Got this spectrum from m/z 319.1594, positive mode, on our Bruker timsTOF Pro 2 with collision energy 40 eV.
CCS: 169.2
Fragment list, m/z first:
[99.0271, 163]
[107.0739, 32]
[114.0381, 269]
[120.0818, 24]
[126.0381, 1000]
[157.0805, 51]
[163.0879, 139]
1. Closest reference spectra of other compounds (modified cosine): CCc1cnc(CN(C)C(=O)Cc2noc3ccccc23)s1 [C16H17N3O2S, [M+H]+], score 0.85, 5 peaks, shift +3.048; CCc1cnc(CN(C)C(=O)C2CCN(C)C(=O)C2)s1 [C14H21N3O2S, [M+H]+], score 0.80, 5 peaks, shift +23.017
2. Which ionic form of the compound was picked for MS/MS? [M+H]+
3. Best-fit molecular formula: C16H22N4OS
4. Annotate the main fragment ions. 163.0879 C9H11N2O+; 157.0805 C7H13N2S+; 126.0381 C6H8NS+; 114.0381 C5H8NS+; 107.0739 C7H9N+
5. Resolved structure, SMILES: O=C(NCCc1ccc(C)nc1)N(C)Cc1ncc(CC)s1
